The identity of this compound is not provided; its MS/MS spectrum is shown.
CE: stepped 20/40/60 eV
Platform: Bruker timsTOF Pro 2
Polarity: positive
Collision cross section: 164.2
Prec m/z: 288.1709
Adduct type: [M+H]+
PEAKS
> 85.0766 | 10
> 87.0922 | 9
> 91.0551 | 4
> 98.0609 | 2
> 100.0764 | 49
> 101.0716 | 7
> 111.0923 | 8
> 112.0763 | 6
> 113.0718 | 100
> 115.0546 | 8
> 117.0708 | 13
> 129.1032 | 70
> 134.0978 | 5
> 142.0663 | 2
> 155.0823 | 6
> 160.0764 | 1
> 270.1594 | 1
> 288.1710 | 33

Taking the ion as [M+H]+, the neutral mass is 288.1709 - 1.0073 = 287.1636 Da.
Accurate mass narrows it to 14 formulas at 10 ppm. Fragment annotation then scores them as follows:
C7H23FN7O2P +0.5 ppm, 58%
C16H21N3O2 +0.9 ppm, 100%
C13H22FN3O3 -3.1 ppm, 91%
C11H21F4N3O +5.4 ppm, 48%
C9H18FN9O +6.2 ppm, 95%
Flag: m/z 155.0823 has no C9H18FN9O-derived formula; C16H21N3O2 gives C7H11N2O2+.
The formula C16H21N3O2 best accounts for the observed fragments, at +0.9 ppm and RDBE 8.
Product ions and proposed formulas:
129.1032 C6H13N2O+, loss of C10H9NO
117.0708 C9H9+, loss of C7H13N3O2
113.0718 C5H9N2O+, loss of C11H13NO
100.0764 C5H10NO+, loss of C11H12N2O
85.0766 C4H9N2+, loss of C12H13NO2
Here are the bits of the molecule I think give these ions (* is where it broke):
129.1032 *N1CCC(=O)N(C)CC1
117.0708 *C1CC1c1ccccc1
113.0718 *N1CCC(=O)N(*)CC1
Result: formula C16H21N3O2, SMILES CN1CCN(C(=O)NC2CC2c2ccccc2)CCC1=O
